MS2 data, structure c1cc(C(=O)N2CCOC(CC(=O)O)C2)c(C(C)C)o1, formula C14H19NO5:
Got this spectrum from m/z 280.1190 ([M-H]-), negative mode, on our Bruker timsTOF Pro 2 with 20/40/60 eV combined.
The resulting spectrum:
94.0428 (5)
109.0665 (85)
153.0555 (100)
196.0968 (4)
280.1202 (24)
Ion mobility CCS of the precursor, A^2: 170.9
